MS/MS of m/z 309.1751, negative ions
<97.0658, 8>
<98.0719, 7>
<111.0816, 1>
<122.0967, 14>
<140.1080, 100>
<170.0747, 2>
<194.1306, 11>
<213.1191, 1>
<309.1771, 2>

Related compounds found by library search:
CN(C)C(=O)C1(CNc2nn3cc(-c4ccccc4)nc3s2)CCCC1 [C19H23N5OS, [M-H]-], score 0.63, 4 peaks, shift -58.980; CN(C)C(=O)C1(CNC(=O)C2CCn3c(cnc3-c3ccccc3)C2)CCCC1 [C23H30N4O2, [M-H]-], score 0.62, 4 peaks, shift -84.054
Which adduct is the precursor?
[M-H]-
Enter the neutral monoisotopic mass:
310.1827
Formula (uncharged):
C15H26N4OS
Connectivity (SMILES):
CN(C)C(=O)C1(CNc2nc(C(C)(C)C)ns2)CCCC1
Instrument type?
Bruker timsTOF Pro 2
Collision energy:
40 eV
Collision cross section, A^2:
179.4
